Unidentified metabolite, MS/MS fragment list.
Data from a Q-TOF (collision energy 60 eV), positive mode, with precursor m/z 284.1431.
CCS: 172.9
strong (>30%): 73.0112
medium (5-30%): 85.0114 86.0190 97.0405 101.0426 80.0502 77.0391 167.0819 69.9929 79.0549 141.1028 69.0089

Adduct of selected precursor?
[M+H]+
For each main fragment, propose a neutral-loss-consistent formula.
167.0819 C8H11N2O2+, 141.1028 C7H13N2O+, 101.0426 C5H9S+, 86.0190 C4H6S+, 85.0114 C4H5S+, 80.0502 C5H6N+, 73.0112 C3H5S+, 69.0089 C2HN2O+
Formula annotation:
C13H21N3O2S
Output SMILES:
CSC1(CNC(=O)Nc2cc(C(C)(C)C)on2)CC1
